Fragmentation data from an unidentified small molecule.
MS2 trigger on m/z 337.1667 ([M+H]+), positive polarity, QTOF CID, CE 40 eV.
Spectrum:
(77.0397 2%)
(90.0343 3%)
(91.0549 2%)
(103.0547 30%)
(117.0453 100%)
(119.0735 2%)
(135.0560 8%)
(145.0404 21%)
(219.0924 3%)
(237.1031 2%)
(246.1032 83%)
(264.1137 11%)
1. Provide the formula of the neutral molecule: C19H20N4O2
2. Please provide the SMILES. Cc1nc(C(=O)NC(Cc2ccccc2)C(=O)N(C)C)ccc1C#N
